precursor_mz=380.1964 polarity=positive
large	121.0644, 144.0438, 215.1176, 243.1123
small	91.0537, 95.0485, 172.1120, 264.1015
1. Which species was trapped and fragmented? [M+H]+
2. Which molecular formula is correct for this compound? C22H25N3O3
3. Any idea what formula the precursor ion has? C22H26N3O3+
4. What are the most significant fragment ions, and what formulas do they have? 243.1123 C14H15N2O2+; 215.1176 C13H15N2O+; 144.0438 C9H6NO+; 121.0644 C8H9O+; 91.0537 C7H7+
5. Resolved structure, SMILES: COc1ccc(CNC(=O)C(NC(=O)c2cc3ccccc3[nH]2)C(C)C)cc1
6. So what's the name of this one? EiM08-08769
7. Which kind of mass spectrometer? Orbitrap ID-X
8. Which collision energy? NCE 15/20/60 merged
